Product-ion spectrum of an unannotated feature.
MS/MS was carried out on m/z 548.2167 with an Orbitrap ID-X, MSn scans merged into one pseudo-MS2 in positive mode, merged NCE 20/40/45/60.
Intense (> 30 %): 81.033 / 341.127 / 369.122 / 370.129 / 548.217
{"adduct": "[M+Na]+", "formula": "C31H31N3O5", "smiles": "c1ccc2c(c1)C(=O)N(Cc1ccco1)C(c1ccc(OC)c(COc3c(C)cc(NC(C)=O)cc3C)c1)N2"}
